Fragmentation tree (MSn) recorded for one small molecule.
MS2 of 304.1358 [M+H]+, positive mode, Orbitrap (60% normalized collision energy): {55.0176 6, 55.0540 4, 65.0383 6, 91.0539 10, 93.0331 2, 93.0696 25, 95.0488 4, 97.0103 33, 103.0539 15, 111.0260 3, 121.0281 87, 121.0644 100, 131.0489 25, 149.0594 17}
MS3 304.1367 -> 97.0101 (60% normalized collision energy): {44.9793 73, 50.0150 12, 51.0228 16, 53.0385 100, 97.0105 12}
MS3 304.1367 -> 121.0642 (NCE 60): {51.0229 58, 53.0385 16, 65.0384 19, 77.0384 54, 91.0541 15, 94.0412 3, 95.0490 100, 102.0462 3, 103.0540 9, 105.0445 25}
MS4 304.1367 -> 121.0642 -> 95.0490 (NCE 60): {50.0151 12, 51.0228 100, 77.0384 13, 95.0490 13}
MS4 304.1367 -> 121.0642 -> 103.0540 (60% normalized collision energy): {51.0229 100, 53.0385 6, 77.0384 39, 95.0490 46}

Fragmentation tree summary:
C17H22NO2S+ -(C9H13NOS)-> C8H9O+ -(C2H2)-> C6H7O+
C17H22NO2S+ -(C9H13NOS)-> C8H9O+ -(H2O)-> C8H7+
Q: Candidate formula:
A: C17H21NO2S
Q: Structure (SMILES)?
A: CCOc1ccccc1C(=O)NCC(C)(C)c1ccsc1
